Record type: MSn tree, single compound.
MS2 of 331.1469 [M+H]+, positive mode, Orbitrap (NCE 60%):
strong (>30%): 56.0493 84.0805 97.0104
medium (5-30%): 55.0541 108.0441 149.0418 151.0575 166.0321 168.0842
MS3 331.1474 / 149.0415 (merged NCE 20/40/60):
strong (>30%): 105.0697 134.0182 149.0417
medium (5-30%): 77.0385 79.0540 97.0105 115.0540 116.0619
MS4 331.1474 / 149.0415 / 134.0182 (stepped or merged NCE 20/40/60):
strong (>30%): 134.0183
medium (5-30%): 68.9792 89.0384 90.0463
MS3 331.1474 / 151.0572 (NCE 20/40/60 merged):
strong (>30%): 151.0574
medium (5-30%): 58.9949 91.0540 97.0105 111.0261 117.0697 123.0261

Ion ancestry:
C18H23N2O2S+, minus C9H14N2O2 gives C9H9S+, minus CH3 gives C8H6S+
C18H23N2O2S+, minus C9H12N2O2 gives C9H11S+
1. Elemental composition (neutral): C18H22N2O2S
2. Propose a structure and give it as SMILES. CCOc1ccc(NC(=O)N2CCC(c3cccs3)CC2)cc1
3. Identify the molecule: N-(4-ethoxyphenyl)-4-(thiophen-2-yl)piperidine-1-carboxamide
